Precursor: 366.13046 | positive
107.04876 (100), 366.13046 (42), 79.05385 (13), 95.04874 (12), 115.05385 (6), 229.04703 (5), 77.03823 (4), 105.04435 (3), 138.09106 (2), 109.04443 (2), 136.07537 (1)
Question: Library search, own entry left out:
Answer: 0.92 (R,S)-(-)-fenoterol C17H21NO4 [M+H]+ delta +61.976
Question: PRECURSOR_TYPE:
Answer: [M+H]+
Question: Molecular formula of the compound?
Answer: C19H18F3NO3
Question: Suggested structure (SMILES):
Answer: FC(F)(F)Oc1ccccc1C1CC1C(=O)N(C)Cc1cccc(O)c1
Question: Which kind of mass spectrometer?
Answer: Orbitrap ID-X
Question: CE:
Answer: NCE 15/20/30/60 merged
